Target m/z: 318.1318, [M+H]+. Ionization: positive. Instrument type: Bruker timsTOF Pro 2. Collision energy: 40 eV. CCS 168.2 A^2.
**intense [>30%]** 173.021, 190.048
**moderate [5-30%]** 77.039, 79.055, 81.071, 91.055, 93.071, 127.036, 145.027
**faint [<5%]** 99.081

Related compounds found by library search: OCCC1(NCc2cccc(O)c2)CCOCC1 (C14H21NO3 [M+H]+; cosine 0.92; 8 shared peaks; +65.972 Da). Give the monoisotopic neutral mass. 317.1239. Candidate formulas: C10H24NO8P (+1.8 ppm), C15H18F3NO3 (+2.0 ppm), C12H23Cl2F2N3 (+2.6 ppm), C10H16F5N5O (-9.4 ppm), C13H17F6NO (+9.7 ppm); 48 CHNOPSFCl formulas within 10 ppm. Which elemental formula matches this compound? C15H18F3NO3. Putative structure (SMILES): O=C(NC1(CCO)CCOCC1)c1ccc(F)c(C(F)F)c1. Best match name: 3-(difluoromethyl)-4-fluoro-N-[4-(2-hydroxyethyl)oxan-4-yl]benzamide.
